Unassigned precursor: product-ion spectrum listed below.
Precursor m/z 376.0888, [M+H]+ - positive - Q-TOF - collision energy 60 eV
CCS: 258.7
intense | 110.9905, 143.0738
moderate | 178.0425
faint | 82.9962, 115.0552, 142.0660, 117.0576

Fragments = 178.0425 C10H9ClN+, 143.0738 C10H9N+, 110.9905 C5H3OS+
Formula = C18H18ClN3O2S
Smiles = CC(NC(=O)c1cccs1)C(=O)NCCc1c[nH]c2ccc(Cl)cc12
